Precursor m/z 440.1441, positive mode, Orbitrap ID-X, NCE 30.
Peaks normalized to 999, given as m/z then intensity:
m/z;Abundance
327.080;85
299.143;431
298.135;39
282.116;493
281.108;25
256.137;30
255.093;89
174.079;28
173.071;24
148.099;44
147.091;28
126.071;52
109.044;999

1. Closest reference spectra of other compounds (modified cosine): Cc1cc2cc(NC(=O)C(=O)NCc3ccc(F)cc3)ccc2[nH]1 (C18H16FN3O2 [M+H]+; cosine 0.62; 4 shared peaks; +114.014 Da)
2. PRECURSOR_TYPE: [M+H]+
3. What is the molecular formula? C23H22FN3O3S
4. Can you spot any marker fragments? 109.044 = fluorobenzyl
5. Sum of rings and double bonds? 14
6. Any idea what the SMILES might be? O=C(NCc1ccc(F)cc1)Nc1ccc2c(c1)N(S(=O)(=O)c1ccccc1)CCC2
